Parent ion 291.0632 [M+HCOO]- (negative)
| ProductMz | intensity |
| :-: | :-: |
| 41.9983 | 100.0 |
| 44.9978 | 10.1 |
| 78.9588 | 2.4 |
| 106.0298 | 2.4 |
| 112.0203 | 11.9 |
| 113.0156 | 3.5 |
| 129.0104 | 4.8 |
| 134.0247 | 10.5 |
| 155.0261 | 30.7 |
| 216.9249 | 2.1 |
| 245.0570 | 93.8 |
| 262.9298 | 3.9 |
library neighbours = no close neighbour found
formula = C9H11FN2O5
fragments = 245.0570 C9H10FN2O5-; 155.0261 C6H4FN2O2-; 129.0104 C4H2FN2O2-; 113.0156 C4H2FN2O-; 41.9983 CNO-
class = Nucleosides, nucleotides, and analogues > Pyrimidine nucleosides > Pyrimidine 2-deoxyribonucleosides
smiles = O=c1[nH]c(=O)n(C2CC(O)C(CO)O2)cc1F
name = floxuridine
instrument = Orbitrap ID-X, MSn scans merged into one pseudo-MS2
collision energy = NCE 15/20/40/60 merged
